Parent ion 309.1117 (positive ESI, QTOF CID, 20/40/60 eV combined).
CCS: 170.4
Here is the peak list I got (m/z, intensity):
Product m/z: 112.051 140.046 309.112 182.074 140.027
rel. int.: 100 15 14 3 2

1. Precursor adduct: [M+H]+
2. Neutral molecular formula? C14H17ClN4O2
3. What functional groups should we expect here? amide; benzene ring; aryl chloride
4. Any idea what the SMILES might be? CCCN(C(=O)Cn1ncn(C)c1=O)c1ccc(Cl)cc1
